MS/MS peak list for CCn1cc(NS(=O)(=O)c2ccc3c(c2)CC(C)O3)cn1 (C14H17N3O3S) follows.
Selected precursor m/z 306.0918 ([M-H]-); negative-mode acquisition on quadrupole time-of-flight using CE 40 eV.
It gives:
197.0275: 1000 = C9H9O3S- | 133.0653: 197 = C9H9O- | 306.0922: 87 = C14H16N3O3S- | 277.0527: 52 = C12H11N3O3S- |
278.0597: 37 = C12H12N3O3S- | 160.0766: 29
Collision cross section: 175.1
